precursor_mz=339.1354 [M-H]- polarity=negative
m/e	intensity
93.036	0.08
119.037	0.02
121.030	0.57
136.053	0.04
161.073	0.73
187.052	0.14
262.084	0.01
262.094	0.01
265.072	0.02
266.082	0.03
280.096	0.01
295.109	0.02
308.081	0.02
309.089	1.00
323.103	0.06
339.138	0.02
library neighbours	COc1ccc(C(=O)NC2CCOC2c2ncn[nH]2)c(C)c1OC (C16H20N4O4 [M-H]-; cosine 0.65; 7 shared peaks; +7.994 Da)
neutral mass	340.1423
formula	C19H20N2O4
smiles	COc1ccc(C(=O)Nc2ccc3c(c2)CCNC3=O)c(C)c1OC
name	3,4-dimethoxy-2-methyl-N-(1-oxo-1,2,3,4-tetrahydroisoquinolin-6-yl)benzamide
instrument	Bruker timsTOF Pro 2
collision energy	40 eV
ccs	191.2
